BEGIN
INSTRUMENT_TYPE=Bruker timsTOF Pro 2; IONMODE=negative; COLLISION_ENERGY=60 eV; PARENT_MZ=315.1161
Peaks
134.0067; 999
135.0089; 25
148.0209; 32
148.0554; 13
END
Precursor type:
[M-H]-
Exact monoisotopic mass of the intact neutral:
316.1245
Suggest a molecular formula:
C17H20N2O2S
Key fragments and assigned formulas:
134.0067 C7H4NS-
What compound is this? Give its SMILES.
O=C(O)C1CC2CCCCC2N1Cc1nc2ccccc2s1
